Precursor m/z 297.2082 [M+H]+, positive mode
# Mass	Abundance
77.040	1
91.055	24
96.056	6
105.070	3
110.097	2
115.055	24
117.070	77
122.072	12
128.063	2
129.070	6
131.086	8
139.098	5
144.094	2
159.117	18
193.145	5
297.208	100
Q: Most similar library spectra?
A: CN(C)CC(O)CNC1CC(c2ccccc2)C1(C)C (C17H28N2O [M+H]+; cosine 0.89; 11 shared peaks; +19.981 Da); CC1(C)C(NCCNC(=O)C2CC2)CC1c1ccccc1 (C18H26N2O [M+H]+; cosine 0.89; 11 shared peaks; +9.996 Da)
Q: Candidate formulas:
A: C18H24N4 (+2.8 ppm), C17H29ClN2 (-3.4 ppm), C12H26F2N4O2 (-4.9 ppm), C10H28N6O2S (+5.0 ppm), C15H28N4S (-8.6 ppm); 12 CHNOPSFCl formulas within 10 ppm
Q: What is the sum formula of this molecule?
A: C18H24N4
Q: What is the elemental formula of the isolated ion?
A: C18H25N4+
Q: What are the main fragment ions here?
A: 159.117 C12H15+; 131.086 C10H11+; 129.070 C10H9+; 122.072 C6H8N3+; 117.070 C9H9+; 115.055 C9H7+; 96.056 C4H6N3+; 91.055 C7H7+
Q: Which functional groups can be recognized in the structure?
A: secondary amine, benzene ring
Q: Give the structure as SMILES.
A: c1nc2n(n1)CC(NC1CC(c3ccccc3)C1(C)C)CC2
Q: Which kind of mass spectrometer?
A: Bruker timsTOF Pro 2
Q: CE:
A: 20/40/60 eV combined
